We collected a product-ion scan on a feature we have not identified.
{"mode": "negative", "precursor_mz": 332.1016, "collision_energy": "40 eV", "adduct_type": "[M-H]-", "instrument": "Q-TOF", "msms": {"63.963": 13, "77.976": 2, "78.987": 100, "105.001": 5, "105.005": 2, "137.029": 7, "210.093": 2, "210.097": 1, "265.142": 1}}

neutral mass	333.1069
formula	C14H23NO4S2
groups	amide; methoxy; thiophene
smiles	COCCS(=O)(=O)CC(=O)NC(c1cccs1)C(C)(C)C
